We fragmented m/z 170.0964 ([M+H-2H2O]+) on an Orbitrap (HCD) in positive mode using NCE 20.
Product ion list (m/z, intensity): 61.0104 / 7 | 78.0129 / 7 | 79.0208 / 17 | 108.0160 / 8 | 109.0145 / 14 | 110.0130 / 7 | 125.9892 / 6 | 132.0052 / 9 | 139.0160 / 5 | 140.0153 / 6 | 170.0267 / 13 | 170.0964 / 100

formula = C12H15NO2
rdbe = 6
smiles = Cc1ccc(N2CCCC2)c(C(=O)O)c1
